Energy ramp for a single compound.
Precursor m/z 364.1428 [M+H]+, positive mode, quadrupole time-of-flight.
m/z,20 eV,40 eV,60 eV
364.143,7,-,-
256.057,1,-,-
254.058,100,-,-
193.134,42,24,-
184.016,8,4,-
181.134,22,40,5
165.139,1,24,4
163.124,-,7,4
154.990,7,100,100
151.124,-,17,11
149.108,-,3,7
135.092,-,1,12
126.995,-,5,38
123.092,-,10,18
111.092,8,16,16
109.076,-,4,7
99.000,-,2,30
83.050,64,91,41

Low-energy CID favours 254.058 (C12H13ClNO3+), whereas high-energy CID favours 154.990 (C7H4ClO2+).
Neutral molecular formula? C18H22ClN3O3
Suggested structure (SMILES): Cc1nn(C)c(C)c1C1OCCC1CNC(=O)c1cc(O)ccc1Cl
